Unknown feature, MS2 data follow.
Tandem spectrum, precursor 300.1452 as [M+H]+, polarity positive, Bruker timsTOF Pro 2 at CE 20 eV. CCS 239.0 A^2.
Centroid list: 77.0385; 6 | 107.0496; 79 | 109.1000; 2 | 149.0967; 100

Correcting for [M+H]+, the parent compound comes out at 300.1452 - 1.0073 = 299.1379 Da.
23 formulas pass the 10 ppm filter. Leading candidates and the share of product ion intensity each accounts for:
C15H17N5O2 -1.0 ppm, 100%
C10H18ClN9 +1.9 ppm, 100%
C14H21NO6 +3.5 ppm, 100%
Fragments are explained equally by C15H17N5O2 and C10H18ClN9; identified formula C15H17N5O2 (-1.0 ppm, RDBE 10).
Fragment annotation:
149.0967 C10H13O+, loss of C5H5N5O
107.0496 C7H7O+, loss of C8H11N5O; hydroxybenzyl
77.0385 C6H5+, loss of C9H13N5O2; phenyl
Fragmentation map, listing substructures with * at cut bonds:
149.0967 *Cc1ccc(OCCC)cc1
77.0385 *c1ccc(*)cc1
Final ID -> CCCOc1ccc(Cn2nnc3c(cnn3C)c2=O)cc1 | C15H17N5O2
